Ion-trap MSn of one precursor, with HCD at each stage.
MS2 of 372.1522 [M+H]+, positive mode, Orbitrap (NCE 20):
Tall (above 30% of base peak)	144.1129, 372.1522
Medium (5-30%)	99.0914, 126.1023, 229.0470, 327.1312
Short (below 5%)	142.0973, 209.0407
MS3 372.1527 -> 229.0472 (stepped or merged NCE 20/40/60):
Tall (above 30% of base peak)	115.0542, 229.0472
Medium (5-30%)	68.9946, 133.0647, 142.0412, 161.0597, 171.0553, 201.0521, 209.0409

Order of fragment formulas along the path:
C17H21F3N3O3+ -(C6H13N3O)-> C11H8F3O2+
formula: C17H20F3N3O3
smiles: NC(=O)CN1CCN(C(=O)C2CC2c2ccc(OC(F)(F)F)cc2)CC1
